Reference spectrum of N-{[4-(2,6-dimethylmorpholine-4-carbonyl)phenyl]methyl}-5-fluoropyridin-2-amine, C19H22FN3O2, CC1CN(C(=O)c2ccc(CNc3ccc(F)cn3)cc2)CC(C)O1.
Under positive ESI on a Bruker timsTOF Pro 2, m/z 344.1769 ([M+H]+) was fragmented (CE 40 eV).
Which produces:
# ABUNDANT [> 30 %]
91.055	201.083	229.078
# LESS ABUNDANT [5–30 %]
90.047	105.034	105.070	114.092	118.042	123.036	125.051	204.139
# LOW ABUNDANCE [≤ 5 %]
86.061	89.039	96.025	105.058	112.076	174.092	186.061	200.075	232.134
CCS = 190.2
